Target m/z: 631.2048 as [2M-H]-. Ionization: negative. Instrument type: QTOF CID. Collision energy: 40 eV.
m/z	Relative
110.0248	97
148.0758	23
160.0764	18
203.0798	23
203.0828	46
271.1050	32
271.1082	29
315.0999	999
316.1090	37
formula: C16H16N2O5
smiles: O=C(CCNC(=O)c1ccco1)NCc1ccc(C(=O)O)cc1
name: 4-({3-[(furan-2-yl)formamido]propanamido}methyl)benzoic acid
